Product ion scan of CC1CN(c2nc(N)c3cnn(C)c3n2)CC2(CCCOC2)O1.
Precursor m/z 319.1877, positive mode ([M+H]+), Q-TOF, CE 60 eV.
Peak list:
{"m_z": [121.051, 123.067, 148.062, 163.073, 164.081, 177.089, 189.089, 205.120], "intensity": [24, 21, 100, 35, 89, 26, 25, 32], "annotation": ["", "", "C6H6N5+", "C6H7N6+", "", "C7H9N6+", "C8H9N6+", "C9H13N6+"]}
Ion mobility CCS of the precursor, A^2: 174.2
